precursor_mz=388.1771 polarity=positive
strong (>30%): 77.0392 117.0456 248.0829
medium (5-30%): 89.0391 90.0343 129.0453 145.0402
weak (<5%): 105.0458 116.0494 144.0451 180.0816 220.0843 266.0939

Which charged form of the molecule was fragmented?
[M+H]+
Elemental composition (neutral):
C22H21N5O2
What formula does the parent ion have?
C22H22N5O2+
Major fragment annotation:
248.0829 C15H10N3O+, 129.0453 C8H5N2+, 90.0343 C6H4N+, 89.0391 C7H5+, 77.0392 C6H5+
Characteristic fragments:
77.0392 = phenyl
Deduced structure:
O=C1CC2(CCN(C(=O)c3nc(-c4ccccc4)n(-c4ccccc4)n3)C2)CN1
Substance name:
7-(1,5-diphenyl-1H-1,2,4-triazole-3-carbonyl)-2,7-diazaspiro[4.4]nonan-3-one
Instrument:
Bruker timsTOF Pro 2
Collision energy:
60 eV
CCS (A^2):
200.1
